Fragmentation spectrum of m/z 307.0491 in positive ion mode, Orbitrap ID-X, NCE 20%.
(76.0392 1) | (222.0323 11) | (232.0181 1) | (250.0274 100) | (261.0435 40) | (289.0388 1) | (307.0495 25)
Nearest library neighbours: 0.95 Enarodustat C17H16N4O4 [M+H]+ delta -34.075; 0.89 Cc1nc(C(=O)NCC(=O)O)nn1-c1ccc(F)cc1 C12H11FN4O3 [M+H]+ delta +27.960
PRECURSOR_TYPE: [M+H]+
Elemental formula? C14H11ClN2O4
Deduce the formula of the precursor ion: C14H12ClN2O4+
Major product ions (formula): 261.0435 C13H10ClN2O2+
Tentative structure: c1nc(C(=O)NCC(=O)O)c(O)cc1-c1cccc(Cl)c1
Proper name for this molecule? Vadadustat
